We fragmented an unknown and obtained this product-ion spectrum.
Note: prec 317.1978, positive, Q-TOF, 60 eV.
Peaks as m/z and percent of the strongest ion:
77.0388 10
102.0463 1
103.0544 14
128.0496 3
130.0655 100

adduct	[M+H]+
neutral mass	316.1899
precursor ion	C17H25N4O2+
fragments	130.0655 C9H8N+, 128.0496 C9H6N+, 77.0388 C6H5+
diagnostic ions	77.0388 = phenyl
formula	C17H24N4O2
rdbe	8
groups	amide, tertiary amine, benzene ring, indole, morpholine
smiles	CN(CC(N)=O)CC1CN(Cc2cccc3[nH]ccc23)CCO1
